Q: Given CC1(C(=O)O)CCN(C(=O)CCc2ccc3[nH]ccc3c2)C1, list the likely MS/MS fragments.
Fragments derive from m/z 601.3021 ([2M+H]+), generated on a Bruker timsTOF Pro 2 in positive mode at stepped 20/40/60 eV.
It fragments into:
84.0799 3
110.0959 3
112.0756 3
130.0660 25
130.0862 33
142.0877 3
172.0748 4
301.1556 100
CCS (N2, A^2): 243.1
